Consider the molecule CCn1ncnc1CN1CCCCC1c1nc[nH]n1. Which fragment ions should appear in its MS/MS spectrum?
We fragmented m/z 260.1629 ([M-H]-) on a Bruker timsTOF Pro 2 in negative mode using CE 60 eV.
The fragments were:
MZ: 151.098 147.067 134.071 120.056 118.040 107.048 106.028 94.040 93.020 82.040 81.032 69.045
relative abundance: 131 20 20 113 57 284 41 999 297 139 431 98
ion: [C7H11N4-] - [C7H8N3-] [C6H6N3-] [C6H4N3-] [C5H5N3-] [C4H2N4-] [C4H4N3-] [C3HN4-] [C3H4N3-] [C3H3N3-] -
CCS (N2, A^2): 169.8
